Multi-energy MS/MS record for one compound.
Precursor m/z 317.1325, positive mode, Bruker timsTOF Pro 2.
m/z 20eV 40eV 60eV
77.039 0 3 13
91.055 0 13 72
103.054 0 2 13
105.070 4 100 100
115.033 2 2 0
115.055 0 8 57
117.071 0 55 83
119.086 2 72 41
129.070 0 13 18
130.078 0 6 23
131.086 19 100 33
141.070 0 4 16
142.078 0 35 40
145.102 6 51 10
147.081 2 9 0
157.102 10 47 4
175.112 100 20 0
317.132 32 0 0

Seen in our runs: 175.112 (C12H15O+) tops the low-energy scan, 105.070 (C8H9+) tops the high-energy scan.
Q: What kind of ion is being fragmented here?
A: [M+H]+
Q: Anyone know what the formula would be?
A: C17H20N2O2S
Q: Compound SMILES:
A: Cc1ccccc1C1(C(=O)NCc2nccs2)CCOCC1
